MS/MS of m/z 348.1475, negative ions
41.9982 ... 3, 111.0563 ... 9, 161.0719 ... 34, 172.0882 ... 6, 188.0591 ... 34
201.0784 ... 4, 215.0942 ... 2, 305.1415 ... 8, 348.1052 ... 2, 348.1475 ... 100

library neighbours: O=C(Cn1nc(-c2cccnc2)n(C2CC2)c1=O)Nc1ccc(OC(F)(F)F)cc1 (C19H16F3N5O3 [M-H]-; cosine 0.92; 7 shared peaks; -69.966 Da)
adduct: [M-H]-
formula: C19H19N5O2
precursor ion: C19H18N5O2-
fragments: 201.0784 C10H9N4O-
diagnostic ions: 41.9982 = cyanate
smiles: Cc1ccccc1NC(=O)Cn1nc(-c2cccnc2)n(C2CC2)c1=O
instrument: Orbitrap ID-X
collision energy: NCE 20%
